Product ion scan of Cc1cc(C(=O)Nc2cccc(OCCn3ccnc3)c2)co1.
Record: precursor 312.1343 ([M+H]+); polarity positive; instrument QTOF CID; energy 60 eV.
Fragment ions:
67.0301	23	C3H3N2+
68.0378	343	C3H4N2+
81.0340	199	C5H5O+
91.0551	67	C7H7+
95.0614	138	C5H7N2+
96.0689	24	C5H8N2+
103.0547	47	C8H7+
109.0290	999	C6H5O2+
115.0550	21
116.0508	32	C8H6N+
117.0581	33	C8H7N+
127.0548	36
128.0503	21
130.0657	68
CCS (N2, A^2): 171.4
